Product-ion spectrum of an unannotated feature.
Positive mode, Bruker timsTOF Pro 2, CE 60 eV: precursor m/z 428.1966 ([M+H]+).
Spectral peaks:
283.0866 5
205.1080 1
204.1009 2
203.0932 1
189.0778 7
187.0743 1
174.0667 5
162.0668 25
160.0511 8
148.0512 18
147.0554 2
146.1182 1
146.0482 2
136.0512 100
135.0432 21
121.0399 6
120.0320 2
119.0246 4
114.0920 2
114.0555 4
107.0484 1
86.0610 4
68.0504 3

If [M+H]+ is correct, the neutral compound is 428.1966 - 1.0073 = 427.1893 Da.
Accurate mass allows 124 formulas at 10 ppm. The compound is C18H29N5O5S (+0.9 ppm, 7 rings plus double bonds).
Given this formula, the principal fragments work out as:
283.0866 C11H15N4O3S+, loss of C7H15NO2
189.0778 C9H9N4O+, loss of C9H21NO4S
174.0667 C9H8N3O+, loss of C9H22N2O4S
162.0668 C8H8N3O+, loss of C10H22N2O4S
160.0511 C8H6N3O+, loss of C10H24N2O4S
148.0512 C7H6N3O+, loss of C11H24N2O4S
136.0512 C6H6N3O+, loss of C12H24N2O4S
121.0399 C6H5N2O+, loss of C12H25N3O4S
86.0610 C4H8NO+, loss of C14H22N4O4S
Bond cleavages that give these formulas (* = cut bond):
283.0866 *C(=O)Nc1ccc(N2CCN(S(C)(=O)=O)CC2)nc1
121.0399 *C(=O)Nc1ccc(*)nc1
86.0610 *C1COCCN1*
Everything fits N-[6-(4-methanesulfonylpiperazin-1-yl)pyridin-3-yl]-3-(2-methoxyethyl)morpholine-4-carboxamide, C18H29N5O5S, SMILES COCCC1COCCN1C(=O)Nc1ccc(N2CCN(S(C)(=O)=O)CC2)nc1.
